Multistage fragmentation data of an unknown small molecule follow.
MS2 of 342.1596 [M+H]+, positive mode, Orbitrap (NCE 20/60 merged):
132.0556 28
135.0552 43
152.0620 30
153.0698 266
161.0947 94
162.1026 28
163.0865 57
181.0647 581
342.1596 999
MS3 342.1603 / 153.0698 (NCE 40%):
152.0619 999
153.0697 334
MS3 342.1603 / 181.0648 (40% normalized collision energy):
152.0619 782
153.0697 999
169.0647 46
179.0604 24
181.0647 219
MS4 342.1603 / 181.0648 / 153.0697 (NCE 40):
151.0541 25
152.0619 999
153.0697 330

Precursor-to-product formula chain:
C22H20N3O+, minus C10H11N3O gives C12H9+
C22H20N3O+, minus C9H11N3 gives C13H9O+, minus CO gives C12H9+
formula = C22H19N3O
smiles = CCn1cnc2cc(NC(=O)c3ccccc3-c3ccccc3)ccc21
name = N-(1-ethylbenzimidazol-5-yl)-2-phenylbenzamide
